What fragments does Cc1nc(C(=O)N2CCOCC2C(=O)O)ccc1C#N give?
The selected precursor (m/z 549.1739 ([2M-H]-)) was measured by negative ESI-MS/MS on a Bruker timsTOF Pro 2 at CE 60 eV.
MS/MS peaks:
# s, over 30%
117.045 [C7H5N2-],161.035 [C8H5N2O2-]
# m, 5 to 30%
173.074,133.041 [C7H5N2O-]
